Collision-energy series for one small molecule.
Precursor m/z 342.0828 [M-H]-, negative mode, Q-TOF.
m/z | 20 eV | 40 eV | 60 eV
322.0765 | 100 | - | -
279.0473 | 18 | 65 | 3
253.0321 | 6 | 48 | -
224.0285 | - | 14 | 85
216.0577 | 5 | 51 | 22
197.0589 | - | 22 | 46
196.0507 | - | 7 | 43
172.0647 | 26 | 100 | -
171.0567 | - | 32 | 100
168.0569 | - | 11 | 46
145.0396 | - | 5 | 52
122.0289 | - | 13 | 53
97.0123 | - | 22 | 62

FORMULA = C16H14FN5OS
SMILES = Cc1ccsc1C(=O)Nc1cc(-n2nnnc2C2CC2)ccc1F
